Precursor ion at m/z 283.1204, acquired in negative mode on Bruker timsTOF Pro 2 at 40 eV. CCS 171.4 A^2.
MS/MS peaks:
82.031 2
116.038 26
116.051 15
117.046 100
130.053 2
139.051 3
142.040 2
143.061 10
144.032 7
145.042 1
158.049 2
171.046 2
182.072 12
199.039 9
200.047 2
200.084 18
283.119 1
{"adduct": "[M-H]-", "formula": "C15H16N4O2", "smiles": "O=C(c1nc2ccccc2[nH]1)N1CCN(C2CC2)C(=O)C1"}
